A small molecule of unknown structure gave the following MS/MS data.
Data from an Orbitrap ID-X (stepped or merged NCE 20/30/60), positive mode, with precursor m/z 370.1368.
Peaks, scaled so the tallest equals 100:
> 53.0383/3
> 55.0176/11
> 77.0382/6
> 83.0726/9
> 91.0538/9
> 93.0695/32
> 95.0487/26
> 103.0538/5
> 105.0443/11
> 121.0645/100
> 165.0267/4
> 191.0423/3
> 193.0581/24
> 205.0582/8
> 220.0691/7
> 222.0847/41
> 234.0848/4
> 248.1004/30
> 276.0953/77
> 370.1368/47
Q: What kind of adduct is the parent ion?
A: [M+H]+
Q: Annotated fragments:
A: 276.0953 C11H13F3N3O2+; 222.0847 C8H11F3N3O+; 121.0645 C8H9O+
Q: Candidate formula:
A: C17H18F3N3O3
Q: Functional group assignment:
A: amide, benzene ring, piperidine, trifluoromethyl
Q: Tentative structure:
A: C1C(c2nnc(C(F)(F)F)o2)CCCN1C(=O)C(C)Oc1ccccc1
